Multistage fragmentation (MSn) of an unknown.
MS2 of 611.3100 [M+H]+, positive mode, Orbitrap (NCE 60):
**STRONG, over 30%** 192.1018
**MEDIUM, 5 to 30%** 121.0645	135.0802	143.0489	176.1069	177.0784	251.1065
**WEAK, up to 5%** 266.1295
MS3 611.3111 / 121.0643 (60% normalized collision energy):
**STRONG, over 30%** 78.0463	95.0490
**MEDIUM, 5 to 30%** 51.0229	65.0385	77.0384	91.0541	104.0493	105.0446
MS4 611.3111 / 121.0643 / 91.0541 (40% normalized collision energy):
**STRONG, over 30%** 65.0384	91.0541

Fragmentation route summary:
C37H43N2O6+, minus C29H34N2O5 gives C8H9O+, minus CH2O gives C7H7+
1. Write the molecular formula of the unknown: C37H42N2O6
2. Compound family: Benzylisoquinolines
3. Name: Isoliensinine
4. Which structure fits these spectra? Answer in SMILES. COc1ccc(CC2c3cc(Oc4cc(CC5c6cc(O)c(OC)cc6CCN5C)ccc4O)c(OC)cc3CCN2C)cc1
5. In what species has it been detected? Nelumbo nucifera
